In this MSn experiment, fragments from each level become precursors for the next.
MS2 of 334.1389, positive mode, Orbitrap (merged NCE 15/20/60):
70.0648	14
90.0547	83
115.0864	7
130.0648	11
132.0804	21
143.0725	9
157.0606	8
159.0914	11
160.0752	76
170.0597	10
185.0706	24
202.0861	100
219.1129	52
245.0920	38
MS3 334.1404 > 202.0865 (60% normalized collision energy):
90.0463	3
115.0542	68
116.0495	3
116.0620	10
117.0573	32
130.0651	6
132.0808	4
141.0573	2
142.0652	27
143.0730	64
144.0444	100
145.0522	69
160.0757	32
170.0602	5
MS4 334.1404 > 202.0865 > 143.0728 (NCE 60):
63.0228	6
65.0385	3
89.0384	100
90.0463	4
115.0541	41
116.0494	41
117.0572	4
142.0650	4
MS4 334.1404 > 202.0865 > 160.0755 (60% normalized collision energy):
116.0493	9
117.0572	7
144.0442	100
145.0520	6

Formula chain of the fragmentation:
C16H20N3O5+ -(C4H8N2O3)-> C12H12NO2+ -(C2H3O2)-> C10H9N+
C16H20N3O5+ -(C4H8N2O3)-> C12H12NO2+ -(C2H2O)-> C10H10NO+
ADDUCT	[M+H]+
FORMULA	C16H19N3O5
CLASS	Organic acids and derivatives / Carboxylic acids and derivatives
SMILES	COC(=O)CNC(=O)NC(Cc1c[nH]c2ccccc12)C(=O)OC
